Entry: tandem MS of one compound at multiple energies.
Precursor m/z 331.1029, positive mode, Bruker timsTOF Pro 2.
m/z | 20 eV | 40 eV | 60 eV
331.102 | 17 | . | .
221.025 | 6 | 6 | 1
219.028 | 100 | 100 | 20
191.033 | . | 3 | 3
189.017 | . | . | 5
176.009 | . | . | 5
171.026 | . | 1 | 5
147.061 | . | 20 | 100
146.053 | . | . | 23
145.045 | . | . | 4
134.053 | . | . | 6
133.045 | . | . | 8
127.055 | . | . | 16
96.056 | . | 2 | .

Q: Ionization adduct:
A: [M+H]+
Q: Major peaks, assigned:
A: 219.028 C12H8FOS+
Q: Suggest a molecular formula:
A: C16H15FN4OS
Q: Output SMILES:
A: Cc1sc(C(=O)NCc2ncnn2C)cc1-c1ccc(F)cc1
